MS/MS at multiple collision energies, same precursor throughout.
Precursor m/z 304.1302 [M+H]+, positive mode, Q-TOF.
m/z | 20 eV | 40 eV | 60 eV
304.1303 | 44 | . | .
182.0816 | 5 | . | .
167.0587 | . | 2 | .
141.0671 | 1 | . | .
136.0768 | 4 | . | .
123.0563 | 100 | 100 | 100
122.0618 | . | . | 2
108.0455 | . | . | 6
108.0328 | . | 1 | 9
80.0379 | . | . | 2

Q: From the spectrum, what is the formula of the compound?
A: C15H17N3O4
Q: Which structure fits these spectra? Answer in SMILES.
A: CCc1cc(C(=O)N(C)c2ccc(OCC(=O)O)cc2)n[nH]1
